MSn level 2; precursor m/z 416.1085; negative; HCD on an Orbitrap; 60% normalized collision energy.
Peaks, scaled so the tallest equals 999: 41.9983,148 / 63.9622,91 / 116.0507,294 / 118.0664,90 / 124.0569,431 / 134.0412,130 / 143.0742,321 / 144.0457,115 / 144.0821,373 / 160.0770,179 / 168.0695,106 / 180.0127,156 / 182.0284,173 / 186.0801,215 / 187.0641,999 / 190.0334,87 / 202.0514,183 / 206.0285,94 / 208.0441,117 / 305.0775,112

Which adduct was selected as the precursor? [M-H]-. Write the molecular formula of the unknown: C20H20FN3O4S. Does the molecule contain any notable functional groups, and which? amide; aniline nitrogen; sulfonamide; benzene ring; aryl fluoride. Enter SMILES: CC(=O)Nc1onc(C)c1-c1ccc(C)c(S(=O)(=O)Nc2ccc(F)cc2C)c1. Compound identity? N-(4-{3-[(4-FLUORO-2-METHYLPHENYL)SULFAMOYL]-4-METHYLPHENYL}-3-METHYL-1,2-OXAZOL-5-YL)ACETAMIDE.
